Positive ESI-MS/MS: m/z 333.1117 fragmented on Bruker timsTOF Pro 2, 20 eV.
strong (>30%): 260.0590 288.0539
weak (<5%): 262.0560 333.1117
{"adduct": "[M+H]+", "candidate_formulas": "C9H17ClN10S (-0.8 ppm), C16H17ClN4O2 (+1.3 ppm), C22H17FS (+2.8 ppm), C14H22ClN2O3P (-3.7 ppm), C9H19F2N4O5P (-5.1 ppm); 82 CHNOPSFCl formulas within 10 ppm", "formula": "C16H17ClN4O2", "fragments": "288.0539 C14H11ClN3O2+, 260.0590 C13H11ClN3O+", "smiles": "CCNC(=O)CNc1ccc(C(=O)Nc2cccc(Cl)c2)cn1", "name": "N-(3-chlorophenyl)-6-{[(ethylcarbamoyl)methyl]amino}pyridine-3-carboxamide"}
